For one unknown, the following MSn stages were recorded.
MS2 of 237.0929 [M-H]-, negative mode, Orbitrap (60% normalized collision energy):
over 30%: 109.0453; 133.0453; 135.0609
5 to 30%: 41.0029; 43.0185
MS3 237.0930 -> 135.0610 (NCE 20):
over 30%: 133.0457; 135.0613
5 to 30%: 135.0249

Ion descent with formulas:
C13H14FO3- -(C4H6O3)-> C9H8F-
Based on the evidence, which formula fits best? C13H15FO3. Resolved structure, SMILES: O=C(O)C1(Cc2ccc(F)cc2)CCCCO1.
